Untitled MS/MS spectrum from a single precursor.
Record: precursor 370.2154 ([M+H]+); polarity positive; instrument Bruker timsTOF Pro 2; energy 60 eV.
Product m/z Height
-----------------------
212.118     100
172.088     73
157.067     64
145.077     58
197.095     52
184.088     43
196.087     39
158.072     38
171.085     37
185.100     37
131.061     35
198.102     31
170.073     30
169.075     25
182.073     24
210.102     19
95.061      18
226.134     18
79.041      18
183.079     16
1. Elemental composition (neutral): C19H24FN7
2. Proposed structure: CC1(C)Cc2c(cnn2-c2ccncc2)CN(Cc2ncnn2CCF)C1
